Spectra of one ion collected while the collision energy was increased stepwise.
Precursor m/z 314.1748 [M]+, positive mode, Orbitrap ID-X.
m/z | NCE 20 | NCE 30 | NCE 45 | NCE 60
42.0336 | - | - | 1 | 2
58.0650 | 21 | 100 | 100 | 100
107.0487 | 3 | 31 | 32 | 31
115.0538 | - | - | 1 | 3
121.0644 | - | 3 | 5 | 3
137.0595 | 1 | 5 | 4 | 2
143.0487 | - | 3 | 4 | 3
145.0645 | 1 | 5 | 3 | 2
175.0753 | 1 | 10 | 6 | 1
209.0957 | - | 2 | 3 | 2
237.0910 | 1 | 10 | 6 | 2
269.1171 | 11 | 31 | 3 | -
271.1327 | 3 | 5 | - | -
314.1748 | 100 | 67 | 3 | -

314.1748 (C19H24NO3+) is most intense at low collision energy but is overtaken by 58.0650 (C3H8N+) at high collision energy.
Which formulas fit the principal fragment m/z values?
269.1171 C17H17O3+, 237.0910 C16H13O2+, 175.0753 C11H11O2+, 107.0487 C7H7O+, 58.0650 C3H8N+
Formula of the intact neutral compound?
C19H24NO3+
Ontology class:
Organoheterocyclic compounds > Isoquinolines and derivatives
NPClassifier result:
Alkaloids / Tyrosine alkaloids / Isoquinoline alkaloids
Name:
Lotusine
Putative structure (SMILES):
COc1cc2c(cc1O)CC[N+](C)(C)C2Cc1ccc(O)cc1
